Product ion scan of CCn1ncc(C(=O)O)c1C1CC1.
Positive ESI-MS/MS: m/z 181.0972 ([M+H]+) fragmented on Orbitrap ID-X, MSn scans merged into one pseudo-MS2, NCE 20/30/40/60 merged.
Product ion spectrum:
MZ 42.0337 i 2
MZ 53.0385 i 6
MZ 67.0414 i 3
MZ 68.0129 i 2
MZ 69.0444 i 6 id C3H5N2+
MZ 80.0492 i 25 id C5H6N+
MZ 81.0446 i 13 id C4H5N2+
MZ 82.0650 i 2
MZ 107.0602 i 10 id C6H7N2+
MZ 109.0759 i 22 id C6H9N2+
MZ 125.0344 i 3 id C5H5N2O2+
MZ 135.0552 i 19 id C7H7N2O+
MZ 137.1072 i 24 id C8H13N2+
MZ 153.0658 i 6 id C7H9N2O2+
MZ 163.0865 i 3 id C9H11N2O+
MZ 181.0970 i 100 id C9H13N2O2+
